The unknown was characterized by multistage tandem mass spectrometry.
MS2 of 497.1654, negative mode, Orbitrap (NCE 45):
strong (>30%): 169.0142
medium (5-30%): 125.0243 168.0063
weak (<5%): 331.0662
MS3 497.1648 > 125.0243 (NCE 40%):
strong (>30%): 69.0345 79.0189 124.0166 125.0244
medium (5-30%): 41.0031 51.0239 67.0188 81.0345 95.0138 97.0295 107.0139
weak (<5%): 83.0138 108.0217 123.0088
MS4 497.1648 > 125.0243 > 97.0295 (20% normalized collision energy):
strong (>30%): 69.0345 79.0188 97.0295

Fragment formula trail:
C23H29O12- -(C17H24O9)-> C6H5O3- -(CO)-> C5H5O2-
adduct: [M-H]-
formula: C23H30O12
smiles: C1CC(C(=O)OCC2OC(Oc3cc(C(=O)O)cc(O)c3O)C(O)C(O)C2O)=CCC1C(C)(C)O
name: cypellocarpin A
